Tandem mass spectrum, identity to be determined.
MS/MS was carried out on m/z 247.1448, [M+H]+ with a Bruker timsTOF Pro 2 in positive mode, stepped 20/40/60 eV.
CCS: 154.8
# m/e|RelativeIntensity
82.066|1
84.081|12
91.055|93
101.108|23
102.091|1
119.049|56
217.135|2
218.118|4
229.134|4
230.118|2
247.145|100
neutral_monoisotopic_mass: 246.1368. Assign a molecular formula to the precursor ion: C14H19N2O2+. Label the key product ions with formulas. 119.049 C8H7O+; 101.108 C5H13N2+; 91.055 C7H7+. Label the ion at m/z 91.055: C7H7+. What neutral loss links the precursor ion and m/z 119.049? C6H12N2O. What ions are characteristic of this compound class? 91.055 = benzyl/tropylium. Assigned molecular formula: C14H18N2O2. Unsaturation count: 7. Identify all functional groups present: amide; primary amine; benzene ring; pyrrolidine. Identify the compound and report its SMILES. NCC1CCN(C(=O)C2COc3ccccc32)C1.
